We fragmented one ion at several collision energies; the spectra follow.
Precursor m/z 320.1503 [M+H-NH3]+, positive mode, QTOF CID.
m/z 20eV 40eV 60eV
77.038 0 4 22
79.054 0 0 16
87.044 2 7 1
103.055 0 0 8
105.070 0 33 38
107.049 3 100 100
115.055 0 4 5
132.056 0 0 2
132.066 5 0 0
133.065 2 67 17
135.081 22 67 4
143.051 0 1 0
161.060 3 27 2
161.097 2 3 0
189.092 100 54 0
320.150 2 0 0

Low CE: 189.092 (C12H13O2+) most intense. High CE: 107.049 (C7H7O+) most intense.
Major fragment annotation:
189.092 C12H13O2+, 161.060 C10H9O2+, 135.081 C9H11O+, 133.065 C9H9O+, 107.049 C7H7O+, 105.070 C8H9+, 79.054 C6H7+, 77.038 C6H5+
Formula:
C17H24N2O5
Proposed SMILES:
CCOc1ccc(CC(CNC(=O)C2COCCO2)C(N)=O)cc1
